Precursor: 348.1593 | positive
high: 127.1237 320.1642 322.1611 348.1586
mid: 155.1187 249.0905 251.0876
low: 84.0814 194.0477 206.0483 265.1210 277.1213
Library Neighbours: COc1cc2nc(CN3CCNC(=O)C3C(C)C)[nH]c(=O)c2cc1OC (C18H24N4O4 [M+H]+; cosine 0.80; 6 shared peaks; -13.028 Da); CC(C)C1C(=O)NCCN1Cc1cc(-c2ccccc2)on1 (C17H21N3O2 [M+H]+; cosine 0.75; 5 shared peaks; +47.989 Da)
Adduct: [M+H]+
Candidate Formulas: C17H22ClN5O (+2.1 ppm), C12H27F2N3O2S2 (+2.2 ppm), C13H26N5O2PS (-7.1 ppm); 59 CHNOPSFCl formulas within 10 ppm
Formula: C17H22ClN5O
Fragments: 320.1642 C16H23ClN5+; 249.0905 C12H14ClN4+; 127.1237 C7H15N2+
Neutral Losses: CO (carbon monoxide) to 320.1642
Rdbe: 9
Name: (3R)-4-{[5-(4-chlorophenyl)-4-methyl-4H-1,2,4-triazol-3-yl]methyl}-3-ethyl-1,4-diazepan-2-one
Smiles: C1(=O)NCCCN(Cc2nnc(-c3ccc(Cl)cc3)n2C)C1CC
Instrument: Bruker timsTOF Pro 2
Collision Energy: 20 eV
Ccs: 182.6
